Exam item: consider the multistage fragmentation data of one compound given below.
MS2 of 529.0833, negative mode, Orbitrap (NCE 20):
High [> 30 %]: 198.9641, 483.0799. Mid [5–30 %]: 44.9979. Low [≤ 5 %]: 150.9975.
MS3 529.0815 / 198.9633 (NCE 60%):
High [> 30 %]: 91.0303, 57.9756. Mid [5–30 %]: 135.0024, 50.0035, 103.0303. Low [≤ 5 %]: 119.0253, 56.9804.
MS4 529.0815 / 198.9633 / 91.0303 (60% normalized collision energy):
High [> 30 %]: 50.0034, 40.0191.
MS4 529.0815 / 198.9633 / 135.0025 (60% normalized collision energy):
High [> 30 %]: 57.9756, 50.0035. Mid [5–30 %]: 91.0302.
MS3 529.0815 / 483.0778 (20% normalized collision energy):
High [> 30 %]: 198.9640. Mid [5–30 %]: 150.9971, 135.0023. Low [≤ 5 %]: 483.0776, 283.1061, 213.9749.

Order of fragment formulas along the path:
C21H20F3N4O5S2-, minus CH2O2 gives C20H18F3N4O3S2-
Adduct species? [M+HCOO]-
Formula: C20H19F3N4O3S2
Annotated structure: C1(C(=O)NCc2cccc(C(F)(F)F)c2)CCN(S(=O)(=O)c2cccc3nsnc23)CC1
